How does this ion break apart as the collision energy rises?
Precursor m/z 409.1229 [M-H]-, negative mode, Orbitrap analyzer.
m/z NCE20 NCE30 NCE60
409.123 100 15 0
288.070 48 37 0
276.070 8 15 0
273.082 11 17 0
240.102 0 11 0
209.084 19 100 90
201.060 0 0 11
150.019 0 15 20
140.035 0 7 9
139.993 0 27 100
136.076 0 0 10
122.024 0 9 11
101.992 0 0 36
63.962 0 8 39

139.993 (C6H4O2S-) becomes the base peak at high energy, while 409.123 (C22H21N2O4S-) holds that role at low energy.
FRAGMENTS: 288.070 C15H14NO3S-; 276.070 C14H14NO3S-; 139.993 C6H4O2S-; 136.076 C8H10NO-; 63.962 O2S-
FORMULA: C22H22N2O4S
SMILES: COc1ccccc1N(C)S(=O)(=O)c1ccc(C(=O)NCc2ccccc2)cc1
